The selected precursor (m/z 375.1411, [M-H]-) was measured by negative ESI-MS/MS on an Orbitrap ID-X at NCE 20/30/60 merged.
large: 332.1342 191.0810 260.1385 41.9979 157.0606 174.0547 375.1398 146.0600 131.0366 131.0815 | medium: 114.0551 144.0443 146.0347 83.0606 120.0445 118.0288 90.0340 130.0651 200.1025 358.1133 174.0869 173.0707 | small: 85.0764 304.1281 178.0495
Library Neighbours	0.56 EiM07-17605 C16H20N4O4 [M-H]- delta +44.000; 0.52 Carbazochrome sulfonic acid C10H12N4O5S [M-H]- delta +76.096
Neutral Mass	376.1495
Candidate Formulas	C19H25ClN4S (-1.2 ppm), C12H25FN2O10 (-2.5 ppm), C16H20N6O5 (-3.0 ppm), C13H29FN2O5S2 (-4.8 ppm); 53 CHNOPSFCl formulas within 5 ppm
Formula	C16H20N6O5
Diagnostic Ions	41.9979 = cyanate
Groups	carboxylic acid; amide; urea; benzene ring
Smiles	CC(C(=O)NC(CCCNC(N)=O)C(=O)O)n1nnc2ccccc2c1=O
